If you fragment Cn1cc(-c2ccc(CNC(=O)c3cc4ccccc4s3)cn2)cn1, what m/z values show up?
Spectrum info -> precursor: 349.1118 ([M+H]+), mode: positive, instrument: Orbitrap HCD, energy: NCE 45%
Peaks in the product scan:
131.0602:3 143.0602:6[C9H7N2+] 145.0757:3 160.0867:3[C9H10N3+] 161.0053:42[C9H5OS+] 172.0867:100[C10H10N3+] 187.0976:3[C10H11N4+] 215.0927:3[C11H11N4O+] 331.1007:6[C19H15N4S+] 349.1111:37[C19H17N4OS+]
